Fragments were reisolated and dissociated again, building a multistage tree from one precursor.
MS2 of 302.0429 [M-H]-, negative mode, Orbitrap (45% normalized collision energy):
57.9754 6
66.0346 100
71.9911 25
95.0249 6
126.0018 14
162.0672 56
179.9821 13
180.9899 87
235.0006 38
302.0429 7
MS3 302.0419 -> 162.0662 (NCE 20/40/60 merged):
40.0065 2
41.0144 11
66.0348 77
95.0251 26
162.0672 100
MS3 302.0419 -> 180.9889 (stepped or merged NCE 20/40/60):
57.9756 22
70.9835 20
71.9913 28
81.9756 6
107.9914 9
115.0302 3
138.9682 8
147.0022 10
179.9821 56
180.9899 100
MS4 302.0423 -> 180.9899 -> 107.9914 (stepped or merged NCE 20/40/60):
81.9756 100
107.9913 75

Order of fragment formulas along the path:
C14H12N3OS2- -(C7H7NO)-> C7H5N2S2-
{"formula": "C14H13N3OS2", "smiles": "c1(-c2csc(NC(=O)CCn3cccc3)n2)cccs1"}
